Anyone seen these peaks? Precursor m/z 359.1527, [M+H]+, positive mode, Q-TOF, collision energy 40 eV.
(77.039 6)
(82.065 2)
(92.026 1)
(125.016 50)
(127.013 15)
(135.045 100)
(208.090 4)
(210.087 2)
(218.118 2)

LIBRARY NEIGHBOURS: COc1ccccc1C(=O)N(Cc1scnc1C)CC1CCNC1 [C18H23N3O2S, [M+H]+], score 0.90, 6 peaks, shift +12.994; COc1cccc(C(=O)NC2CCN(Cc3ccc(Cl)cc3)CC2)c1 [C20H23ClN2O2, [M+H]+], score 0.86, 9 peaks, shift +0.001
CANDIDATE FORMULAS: C20H23ClN2O2 (+1.7 ppm), C19H23N2O3P (+2.2 ppm), C13H28ClFN4S2 (+7.3 ppm), C14H30O6S2 (-8.3 ppm); 77 CHNOPSFCl formulas within 10 ppm
FORMULA: C20H23ClN2O2
FRAGMENTS: 208.090 C12H15ClN+; 135.045 C8H7O2+; 125.016 C7H6Cl+; 77.039 C6H5+
GROUPS: amide, methoxy, tertiary amine, benzene ring, piperidine, aryl chloride
SMILES: COc1ccccc1C(=O)NC1CCN(Cc2ccc(Cl)cc2)CC1
